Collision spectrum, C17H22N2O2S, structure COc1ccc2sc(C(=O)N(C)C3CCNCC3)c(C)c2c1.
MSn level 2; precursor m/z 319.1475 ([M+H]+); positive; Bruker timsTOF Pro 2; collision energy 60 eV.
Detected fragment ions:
90.0477 2
133.0651 3
134.0195 100 C8H6S+
147.0278 6 C9H7S+
162.0135 37 C9H6OS+
164.0289 2 C9H8OS+
177.0374 28 C10H9OS+
205.0325 17 C11H9O2S+
